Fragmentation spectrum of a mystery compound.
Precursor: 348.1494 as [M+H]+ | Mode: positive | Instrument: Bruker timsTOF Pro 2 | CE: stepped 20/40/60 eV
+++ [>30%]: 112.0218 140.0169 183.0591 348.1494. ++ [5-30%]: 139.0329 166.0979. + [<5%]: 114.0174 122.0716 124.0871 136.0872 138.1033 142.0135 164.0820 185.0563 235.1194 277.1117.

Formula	C16H21N5O2S
Smiles	CCc1ncc(C(=O)N2CCOC(c3ccnc(N(C)C)n3)C2)s1
Name	4-[4-(2-ethyl-1,3-thiazole-5-carbonyl)morpholin-2-yl]-N,N-dimethylpyrimidin-2-amine
